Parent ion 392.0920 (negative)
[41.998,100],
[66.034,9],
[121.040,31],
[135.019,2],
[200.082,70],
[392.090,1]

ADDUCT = [M-H]-
NEUTRAL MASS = 393.0993
FORMULA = C20H16ClN5O2
FRAGMENTS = 66.034 C4H4N-; 41.998 CNO-
DIAGNOSTIC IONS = 41.998 = cyanate
RDBE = 15
NAME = 1-{[5-(4-CHLOROPHENYL)-1,2,4-OXADIAZOL-3-YL]METHYL}-N-[(PYRIDIN-3-YL)METHYL]-1H-PYRROLE-2-CARBOXAMIDE
SMILES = O=C(NCc1cccnc1)c1cccn1Cc1noc(-c2ccc(Cl)cc2)n1
INSTRUMENT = Orbitrap ID-X
COLLISION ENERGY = 30% (normalized)
